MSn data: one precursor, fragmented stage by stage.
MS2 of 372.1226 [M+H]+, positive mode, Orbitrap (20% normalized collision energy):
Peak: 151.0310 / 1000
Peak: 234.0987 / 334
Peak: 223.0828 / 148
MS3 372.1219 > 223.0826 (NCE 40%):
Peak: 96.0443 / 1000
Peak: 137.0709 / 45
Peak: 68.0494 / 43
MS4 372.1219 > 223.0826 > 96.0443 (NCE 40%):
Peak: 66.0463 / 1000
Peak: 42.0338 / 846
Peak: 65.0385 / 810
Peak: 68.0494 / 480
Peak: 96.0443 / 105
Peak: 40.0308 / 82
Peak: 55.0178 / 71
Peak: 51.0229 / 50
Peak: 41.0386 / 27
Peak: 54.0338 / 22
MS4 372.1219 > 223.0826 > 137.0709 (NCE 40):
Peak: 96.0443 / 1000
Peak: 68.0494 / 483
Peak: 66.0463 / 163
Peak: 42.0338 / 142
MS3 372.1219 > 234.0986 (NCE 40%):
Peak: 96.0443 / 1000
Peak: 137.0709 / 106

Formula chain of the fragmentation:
C18H19ClN5O2+ -(C8H7Cl)-> C10H12N5O2+
1. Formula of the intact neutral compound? C18H18ClN5O2
2. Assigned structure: Cc1cc(Cn2nnc(C(=O)N3CCC3c3ccc(Cl)cc3)c2C)on1
